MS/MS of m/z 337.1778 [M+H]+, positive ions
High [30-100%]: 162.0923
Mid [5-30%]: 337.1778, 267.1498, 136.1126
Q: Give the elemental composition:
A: C18H20N6O
Q: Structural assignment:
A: Cc1cc(C(=O)Nc2ccc(Cc3nnn[nH]3)cc2)c(C)n1C1CC1
Q: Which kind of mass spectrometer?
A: Bruker timsTOF Pro 2
Q: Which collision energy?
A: 20 eV
Q: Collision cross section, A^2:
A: 191.5
